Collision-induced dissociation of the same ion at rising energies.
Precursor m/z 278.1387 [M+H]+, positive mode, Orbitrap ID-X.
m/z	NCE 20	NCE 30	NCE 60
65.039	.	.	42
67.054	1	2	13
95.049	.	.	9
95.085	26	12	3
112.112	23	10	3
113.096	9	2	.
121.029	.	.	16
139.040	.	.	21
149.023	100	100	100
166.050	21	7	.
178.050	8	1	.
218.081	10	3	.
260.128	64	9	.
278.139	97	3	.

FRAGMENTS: 260.128 C15H18NO3+; 218.081 C12H12NO3+; 166.050 C8H8NO3+; 149.023 C8H5O3+; 121.029 C7H5O2+; 112.112 C7H14N+; 95.085 C7H11+; 67.054 C5H7+
FORMULA: C15H19NO4
SMILES: O=C(O)c1ccc(C(=O)N2CCCC2CCCO)cc1
